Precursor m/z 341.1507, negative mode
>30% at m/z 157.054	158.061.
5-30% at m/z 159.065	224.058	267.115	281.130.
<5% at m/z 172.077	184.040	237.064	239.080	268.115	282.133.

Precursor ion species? [M-H]-. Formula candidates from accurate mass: C19H22N2O4 (+0.1 ppm), C12H22N8O2S (-1.9 ppm), C9H20F6N6O (-6.7 ppm); 58 CHNOPSFCl formulas within 10 ppm. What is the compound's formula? C19H22N2O4. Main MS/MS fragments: 281.130 C17H17N2O2-, 267.115 C16H15N2O2-, 224.058 C13H8N2O2-, 172.077 C11H10NO-, 158.061 C10H8NO-, 157.054 C10H7NO-. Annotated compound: 1-(6-methoxy-2-methylquinoline-3-amido)cyclohexane-1-carboxylic acid. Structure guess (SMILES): COc1ccc2nc(C)c(C(=O)NC3(C(=O)O)CCCCC3)cc2c1. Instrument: Bruker timsTOF Pro 2. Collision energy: 60 eV. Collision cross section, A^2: 191.3.
